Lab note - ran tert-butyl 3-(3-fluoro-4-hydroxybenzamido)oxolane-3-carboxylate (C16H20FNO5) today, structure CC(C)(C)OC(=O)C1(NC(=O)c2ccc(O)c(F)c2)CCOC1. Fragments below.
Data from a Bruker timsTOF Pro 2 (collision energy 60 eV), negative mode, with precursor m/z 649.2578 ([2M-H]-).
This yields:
{111.0252, 52} C6H4FO-
{112.0402, 4} C5H6NO2-
{130.0516, 36} C5H8NO3-
{156.0303, 74} C6H6NO4-
{194.0625, 10} C10H9FNO2-
{206.0619, 8} C11H9FNO2-
{224.0723, 37} C11H11FNO3-
{250.0521, 7} C12H9FNO4-
{268.0623, 20} C12H11FNO5-
{324.1249, 100} C16H19FNO5-
CCS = 266.8
